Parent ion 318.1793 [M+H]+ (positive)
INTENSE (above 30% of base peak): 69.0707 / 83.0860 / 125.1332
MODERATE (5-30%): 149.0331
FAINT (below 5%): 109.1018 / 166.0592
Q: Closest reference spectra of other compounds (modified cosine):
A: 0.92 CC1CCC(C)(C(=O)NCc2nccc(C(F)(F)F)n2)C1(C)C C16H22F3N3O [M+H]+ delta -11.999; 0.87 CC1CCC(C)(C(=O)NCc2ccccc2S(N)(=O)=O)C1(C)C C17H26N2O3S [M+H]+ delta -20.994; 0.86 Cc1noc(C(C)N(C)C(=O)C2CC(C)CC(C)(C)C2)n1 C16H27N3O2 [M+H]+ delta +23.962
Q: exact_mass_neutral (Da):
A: 317.1715
Q: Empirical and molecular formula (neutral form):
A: C15H22F3N3O
Q: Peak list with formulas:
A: 125.1332 C9H17+; 83.0860 C6H11+; 69.0707 C5H9+
Q: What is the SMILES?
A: C(NC(=O)C1(C)CCC(C)C1(C)C)c1nc(C(F)(F)F)c[nH]1
Q: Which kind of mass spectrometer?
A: Bruker timsTOF Pro 2
Q: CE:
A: 40 eV
Q: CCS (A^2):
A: 175.5
